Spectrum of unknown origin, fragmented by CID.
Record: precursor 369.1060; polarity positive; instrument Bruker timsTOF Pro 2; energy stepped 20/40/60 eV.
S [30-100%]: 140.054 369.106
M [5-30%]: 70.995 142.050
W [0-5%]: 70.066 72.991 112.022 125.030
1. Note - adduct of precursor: [M+H]+
2. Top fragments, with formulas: 140.054 C7H10NS+, 125.030 C6H7NS+
3. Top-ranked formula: C15H20N4O3S2
4. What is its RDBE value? 8
5. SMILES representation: CCCc1nc(Cn2cnc3c(c2=O)CCN(S(C)(=O)=O)C3)cs1
